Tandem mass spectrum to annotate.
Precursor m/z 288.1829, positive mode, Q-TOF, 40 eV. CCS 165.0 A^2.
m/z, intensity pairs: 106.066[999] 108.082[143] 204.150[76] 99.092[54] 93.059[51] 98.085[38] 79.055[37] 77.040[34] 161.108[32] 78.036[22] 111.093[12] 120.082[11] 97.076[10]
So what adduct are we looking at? [M+H]+
Candidate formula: C15H21N5O
Output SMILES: Cc1noc(C2CN(Cc3cccnc3C)CCN2C)n1
